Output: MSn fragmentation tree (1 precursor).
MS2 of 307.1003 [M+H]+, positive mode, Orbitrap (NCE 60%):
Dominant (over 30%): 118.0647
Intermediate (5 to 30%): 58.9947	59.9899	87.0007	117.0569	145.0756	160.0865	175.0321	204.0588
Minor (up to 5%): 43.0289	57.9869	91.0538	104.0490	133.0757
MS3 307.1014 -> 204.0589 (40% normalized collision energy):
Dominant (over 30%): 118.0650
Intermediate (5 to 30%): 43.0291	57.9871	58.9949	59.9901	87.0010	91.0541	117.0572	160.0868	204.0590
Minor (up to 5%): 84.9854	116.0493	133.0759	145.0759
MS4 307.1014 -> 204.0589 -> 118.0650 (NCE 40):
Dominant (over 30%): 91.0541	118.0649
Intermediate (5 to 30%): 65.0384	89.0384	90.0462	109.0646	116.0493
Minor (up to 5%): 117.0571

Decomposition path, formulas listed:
C17H15N4S+ -(C7H5N)-> C10H10N3S+ -(C2H2N2S)-> C8H8N+
FORMULA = C17H14N4S
SMILES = Cc1cccc(-c2nc3n(n2)N=C(c2ccccc2)CS3)c1
